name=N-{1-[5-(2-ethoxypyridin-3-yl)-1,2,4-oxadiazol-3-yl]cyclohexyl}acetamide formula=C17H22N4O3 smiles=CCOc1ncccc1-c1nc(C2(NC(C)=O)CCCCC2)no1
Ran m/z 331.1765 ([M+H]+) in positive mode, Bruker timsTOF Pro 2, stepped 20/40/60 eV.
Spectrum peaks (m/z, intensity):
# major [30-100%]
98.0972 [C6H12N+] 122.0243 150.0555 272.1400 [C15H18N3O2+]
# moderate [5-30%]
81.0708 [C6H9+] 94.0295 [C5H4NO+] 140.1075 [C8H14NO+] 331.1771 [C17H23N4O3+]
Ion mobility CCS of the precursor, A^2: 176.5
